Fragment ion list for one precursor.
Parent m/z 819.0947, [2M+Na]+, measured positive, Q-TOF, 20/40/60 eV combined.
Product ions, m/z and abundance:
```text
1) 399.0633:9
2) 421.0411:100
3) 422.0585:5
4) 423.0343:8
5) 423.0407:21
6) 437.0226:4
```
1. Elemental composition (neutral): C17H19ClN2O3S2
2. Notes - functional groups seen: carboxylic acid, amide, piperidine, thiophene, thiazole, aryl chloride
3. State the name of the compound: 3-(1-{2-[2-(5-chlorothiophen-2-yl)-1,3-thiazol-4-yl]acetyl}piperidin-3-yl)propanoic acid
4. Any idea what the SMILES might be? O=C(O)CCC1CCCN(C(=O)Cc2csc(-c3ccc(Cl)s3)n2)C1
